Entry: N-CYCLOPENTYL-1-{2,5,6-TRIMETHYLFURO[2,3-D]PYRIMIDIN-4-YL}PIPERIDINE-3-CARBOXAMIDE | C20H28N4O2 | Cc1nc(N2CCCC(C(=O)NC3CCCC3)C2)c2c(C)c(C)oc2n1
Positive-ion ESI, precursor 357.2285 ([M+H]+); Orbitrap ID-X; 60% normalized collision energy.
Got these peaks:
| m/z | intensidad | asignación |
| ----- | ----- | ----- |
| 67.054 | 572 | C5H7+ |
| 94.065 | 486 | C6H8N+ |
| 112.075 | 769 | C6H10NO+ |
| 179.082 | 999 |  |
| 216.113 | 384 | C12H14N3O+ |
| 244.145 | 602 | C14H18N3O+ |
| 271.156 | 455 | C15H19N4O+ |
| 272.139 | 421 | C15H18N3O2+ |
